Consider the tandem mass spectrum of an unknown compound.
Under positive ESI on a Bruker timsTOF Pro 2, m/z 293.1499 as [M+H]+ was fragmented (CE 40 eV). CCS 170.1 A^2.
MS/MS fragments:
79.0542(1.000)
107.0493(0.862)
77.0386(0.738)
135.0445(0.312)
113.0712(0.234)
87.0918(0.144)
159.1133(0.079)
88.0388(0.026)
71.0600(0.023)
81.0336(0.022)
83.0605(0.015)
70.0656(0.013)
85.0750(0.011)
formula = C15H20N2O4
groups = amide; carbamate; piperazine; furan
smiles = CCOC(=O)N1CCN(C(=O)C2CC2c2ccco2)CC1
